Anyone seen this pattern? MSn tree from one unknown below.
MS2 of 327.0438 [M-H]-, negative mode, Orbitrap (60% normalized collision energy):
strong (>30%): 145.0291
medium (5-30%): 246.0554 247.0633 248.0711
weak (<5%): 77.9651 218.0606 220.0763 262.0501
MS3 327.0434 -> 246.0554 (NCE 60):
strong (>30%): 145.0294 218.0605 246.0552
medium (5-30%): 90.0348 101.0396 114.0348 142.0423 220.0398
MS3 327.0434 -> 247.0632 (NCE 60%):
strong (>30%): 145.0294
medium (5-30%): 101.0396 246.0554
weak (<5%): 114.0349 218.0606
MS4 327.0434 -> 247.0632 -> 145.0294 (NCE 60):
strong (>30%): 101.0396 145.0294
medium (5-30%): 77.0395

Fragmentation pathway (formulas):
C16H11N2O4S- -(H3NO2S)-> C16H8NO2-
C16H11N2O4S- -(H2NO2S)-> C16H9NO2-
Q: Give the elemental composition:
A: C16H12N2O4S
Q: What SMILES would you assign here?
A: NS(=O)(=O)c1ccc(NC2=CC(=O)c3ccccc3C2=O)cc1
